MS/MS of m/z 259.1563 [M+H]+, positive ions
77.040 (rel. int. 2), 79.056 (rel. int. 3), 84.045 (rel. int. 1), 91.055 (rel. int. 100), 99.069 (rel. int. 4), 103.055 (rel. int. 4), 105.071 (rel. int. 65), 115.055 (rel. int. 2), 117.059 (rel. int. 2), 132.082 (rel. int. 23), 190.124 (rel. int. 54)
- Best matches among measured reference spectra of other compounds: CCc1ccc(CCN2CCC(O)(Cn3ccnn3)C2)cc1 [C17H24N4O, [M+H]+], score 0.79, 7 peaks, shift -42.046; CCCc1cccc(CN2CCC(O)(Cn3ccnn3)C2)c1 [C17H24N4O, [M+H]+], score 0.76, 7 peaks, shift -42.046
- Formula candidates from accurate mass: C6H20ClFN8 (+2.6 ppm), C13H23ClN2O (-3.4 ppm), C14H18N4O (+3.7 ppm); 11 CHNOPSFCl formulas within 10 ppm
- Which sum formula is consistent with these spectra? C14H18N4O
- Proposed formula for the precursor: C14H19N4O+
- Please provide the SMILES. CC(Cn1cncn1)NC(=O)CCc1ccccc1
- Instrument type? Bruker timsTOF Pro 2
- Collision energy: 40 eV
- Collision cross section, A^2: 153.8
